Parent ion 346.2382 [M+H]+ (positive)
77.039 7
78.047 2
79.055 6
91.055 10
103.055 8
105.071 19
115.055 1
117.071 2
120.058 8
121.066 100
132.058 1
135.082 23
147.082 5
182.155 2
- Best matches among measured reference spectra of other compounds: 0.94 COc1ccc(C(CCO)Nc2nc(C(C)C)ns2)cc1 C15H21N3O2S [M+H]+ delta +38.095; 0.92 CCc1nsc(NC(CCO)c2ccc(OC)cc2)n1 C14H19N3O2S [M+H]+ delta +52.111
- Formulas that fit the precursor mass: C14H31N7OS (-0.5 ppm), C21H31NO3 (+1.5 ppm), C16H32ClN5O (+4.0 ppm), C14H28FN7O2 (+6.0 ppm), C19H30F3NO (+8.6 ppm); 14 CHNOPSFCl formulas within 10 ppm
- Which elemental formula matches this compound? C21H31NO3
- Substructures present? amide, alcohol, methoxy, benzene ring
- Annotation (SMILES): COc1ccc(C(CCO)NC(=O)C2CCCC3CCCCC32)cc1
- Which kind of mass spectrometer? Bruker timsTOF Pro 2
- Collision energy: 60 eV
- Collision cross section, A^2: 188.6
